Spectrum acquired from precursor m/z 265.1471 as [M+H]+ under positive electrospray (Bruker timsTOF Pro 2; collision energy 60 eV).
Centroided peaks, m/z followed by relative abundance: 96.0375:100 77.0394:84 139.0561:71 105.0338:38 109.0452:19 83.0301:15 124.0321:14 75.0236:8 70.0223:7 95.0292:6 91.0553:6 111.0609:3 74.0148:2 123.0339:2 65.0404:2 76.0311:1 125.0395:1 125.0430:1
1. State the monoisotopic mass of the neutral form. 264.1386
2. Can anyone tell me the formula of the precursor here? C13H18FN4O+
3. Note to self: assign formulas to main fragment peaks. 139.0561 C8H8FO+; 109.0452 C7H6F+; 105.0338 C7H5O+; 96.0375 C6H5F+; 95.0292 C6H4F+; 83.0301 C5H4F+
4. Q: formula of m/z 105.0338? C7H5O+
5. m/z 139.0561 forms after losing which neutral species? C5H10N4
6. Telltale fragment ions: 109.0452 = fluorobenzyl
7. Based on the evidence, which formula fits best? C13H17FN4O
8. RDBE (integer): 7
9. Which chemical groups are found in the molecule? methoxy, tertiary amine, benzene ring, aryl fluoride
10. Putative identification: [(3-fluoro-4-methoxyphenyl)methyl](methyl)[(1-methyl-1H-1,2,3-triazol-4-yl)methyl]amine
11. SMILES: COc1ccc(CN(C)Cc2cn(C)nn2)cc1F
